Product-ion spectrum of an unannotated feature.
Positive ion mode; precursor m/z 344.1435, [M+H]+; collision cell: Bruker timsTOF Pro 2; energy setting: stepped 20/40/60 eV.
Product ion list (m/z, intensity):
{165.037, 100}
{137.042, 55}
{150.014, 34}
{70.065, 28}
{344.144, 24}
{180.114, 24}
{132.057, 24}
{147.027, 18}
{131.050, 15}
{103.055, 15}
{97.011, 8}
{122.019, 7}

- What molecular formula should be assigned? C18H21N3O2S
- Structure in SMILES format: c1cc(C)sc1C1CC1C(=O)N1CCCC1c1noc(C2CC2)n1
